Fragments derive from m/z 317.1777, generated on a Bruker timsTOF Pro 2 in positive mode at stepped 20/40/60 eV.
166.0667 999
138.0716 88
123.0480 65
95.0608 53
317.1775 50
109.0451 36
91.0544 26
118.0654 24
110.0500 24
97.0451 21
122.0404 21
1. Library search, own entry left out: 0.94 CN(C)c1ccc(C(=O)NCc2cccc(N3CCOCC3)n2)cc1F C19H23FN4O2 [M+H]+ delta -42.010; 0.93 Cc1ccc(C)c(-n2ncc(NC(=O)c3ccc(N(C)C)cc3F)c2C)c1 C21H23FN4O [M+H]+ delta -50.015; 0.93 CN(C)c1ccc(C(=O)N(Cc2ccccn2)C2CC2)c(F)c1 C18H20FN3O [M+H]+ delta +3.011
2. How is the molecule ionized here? [M+H]+
3. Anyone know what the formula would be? C17H21FN4O
4. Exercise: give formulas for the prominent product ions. 166.0667 C9H9FNO+; 138.0716 C8H9FN+; 123.0480 C7H6FN+; 109.0451 C7H6F+; 95.0608 C5H7N2+
5. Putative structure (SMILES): CN(C)c1ccc(C(=O)N(Cc2nccn2C)C2CC2)cc1F
6. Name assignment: N-cyclopropyl-4-(dimethylamino)-3-fluoro-N-[(1-methyl-1H-imidazol-2-yl)methyl]benzamide
